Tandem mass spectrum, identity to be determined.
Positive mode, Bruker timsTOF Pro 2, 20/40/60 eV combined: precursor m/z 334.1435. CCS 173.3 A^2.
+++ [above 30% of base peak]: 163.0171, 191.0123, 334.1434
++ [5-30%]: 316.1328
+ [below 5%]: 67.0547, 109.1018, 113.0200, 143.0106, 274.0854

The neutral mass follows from [M+H]+ as 334.1435 - 1.0073 = 333.1362 Da.
Accurate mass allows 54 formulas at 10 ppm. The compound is C16H19F4NO2 (+3.1 ppm, 6 rings plus double bonds).
Interpreting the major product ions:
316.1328 C16H18F4NO+, loss of water (H2O)
163.0171 C7H3F4+, loss of C9H17NO2
109.1018 C8H13+, loss of C8H7F4NO2
So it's CC(C)C1(CO)CCN(C(=O)c2cc(F)cc(C(F)(F)F)c2)C1, which fits C16H19F4NO2.
